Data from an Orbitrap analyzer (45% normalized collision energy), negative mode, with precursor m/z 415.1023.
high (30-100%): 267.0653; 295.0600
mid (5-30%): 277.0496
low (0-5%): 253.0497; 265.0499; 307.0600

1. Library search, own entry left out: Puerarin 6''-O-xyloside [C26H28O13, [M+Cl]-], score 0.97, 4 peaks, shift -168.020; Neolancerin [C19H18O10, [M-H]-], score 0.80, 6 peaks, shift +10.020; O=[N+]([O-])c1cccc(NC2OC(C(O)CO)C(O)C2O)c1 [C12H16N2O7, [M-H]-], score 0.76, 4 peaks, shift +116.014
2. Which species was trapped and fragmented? [M-H]-
3. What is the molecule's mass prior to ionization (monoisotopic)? 416.1107
4. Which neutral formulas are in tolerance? C27H22Cl2 (-0.7 ppm), C18H26ClN2O3PS (+1.3 ppm), C21H20O9 (-2.8 ppm); 115 CHNOPSFCl formulas within 5 ppm
5. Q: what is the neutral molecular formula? C21H20O9
6. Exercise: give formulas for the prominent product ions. 307.0600 C18H11O5-, 295.0600 C17H11O5-, 277.0496 C17H9O4-, 267.0653 C16H11O4-
7. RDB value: 12
8. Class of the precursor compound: Isoflavonoids / Isoflavonoid C-glycosides
9. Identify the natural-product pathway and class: Shikimates and Phenylpropanoids; Isoflavonoids; Isoflavones
10. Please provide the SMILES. O=c1c(-c2ccc(O)cc2)coc2c(C3OC(CO)C(O)C(O)C3O)c(O)ccc12
11. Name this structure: Puerarin
12. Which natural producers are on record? Pueraria montana, Pueraria tuberosa, Pueraria edulis and others
